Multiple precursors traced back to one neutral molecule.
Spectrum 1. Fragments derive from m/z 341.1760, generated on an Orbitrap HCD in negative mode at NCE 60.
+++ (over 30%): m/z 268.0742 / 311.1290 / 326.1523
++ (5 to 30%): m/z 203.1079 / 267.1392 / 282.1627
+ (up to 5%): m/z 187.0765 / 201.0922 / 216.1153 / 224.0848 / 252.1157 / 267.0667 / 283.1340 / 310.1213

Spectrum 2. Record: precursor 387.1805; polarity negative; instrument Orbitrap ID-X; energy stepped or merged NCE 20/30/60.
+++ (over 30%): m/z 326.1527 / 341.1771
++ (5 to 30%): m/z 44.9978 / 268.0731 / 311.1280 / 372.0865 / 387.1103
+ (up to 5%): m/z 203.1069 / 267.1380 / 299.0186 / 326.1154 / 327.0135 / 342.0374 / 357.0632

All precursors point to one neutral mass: 342.1833 from 341.1760 as [M-H]-; 342.1823 from 387.1805 as [M+HCOO]-.
{"formula": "C21H26O4", "fragments": "from the [M-H]- precursor, 326.1523 C20H22O4-; 311.1290 C19H19O4-; 268.0742 C16H12O4-; 267.1392 C18H19O2-; 203.1079 C13H15O2-", "name": "Neotriptophenolide", "smiles": "COc1c(C(C)C)cc(O)c2c1CCC1C3=C(CCC21C)C(=O)OC3", "reported_from": "Tripterygium wilfordii, Tripterygium hypoglaucum"}
